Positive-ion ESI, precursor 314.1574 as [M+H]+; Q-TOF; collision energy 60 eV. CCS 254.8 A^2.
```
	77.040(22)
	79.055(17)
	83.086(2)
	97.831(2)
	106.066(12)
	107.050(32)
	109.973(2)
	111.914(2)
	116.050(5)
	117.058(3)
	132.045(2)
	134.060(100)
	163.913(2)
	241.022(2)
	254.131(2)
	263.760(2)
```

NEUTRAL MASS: 313.1489
FORMULA: C16H21F2NO3
SMILES: Cc1cccc(OC(F)F)c1NC(=O)COC1CCCCC1
